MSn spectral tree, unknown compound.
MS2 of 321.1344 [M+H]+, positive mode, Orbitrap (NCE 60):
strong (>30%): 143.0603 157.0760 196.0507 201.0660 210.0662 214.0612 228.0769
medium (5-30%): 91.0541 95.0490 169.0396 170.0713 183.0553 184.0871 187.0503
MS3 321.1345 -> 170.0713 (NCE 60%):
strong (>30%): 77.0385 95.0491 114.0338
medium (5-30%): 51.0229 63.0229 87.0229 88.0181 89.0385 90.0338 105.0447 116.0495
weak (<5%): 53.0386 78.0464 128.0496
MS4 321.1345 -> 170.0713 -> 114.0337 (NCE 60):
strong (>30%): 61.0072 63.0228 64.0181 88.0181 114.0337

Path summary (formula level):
C18H17N4O2+ -(C8H9NO2)-> C10H8N3+ -(C2H4N2)-> C8H4N+
formula	C18H16N4O2
smiles	Cc1ccc(NC(=O)c2[nH]cnc2C(=O)Nc2ccccc2)cc1
